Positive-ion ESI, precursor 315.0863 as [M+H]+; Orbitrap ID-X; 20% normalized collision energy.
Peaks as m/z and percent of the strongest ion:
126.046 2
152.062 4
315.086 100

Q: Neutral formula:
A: C13H10F4N4O
Q: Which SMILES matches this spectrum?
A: Fc1cncnc1N1CC(Oc2ccnc(C(F)(F)F)c2)C1
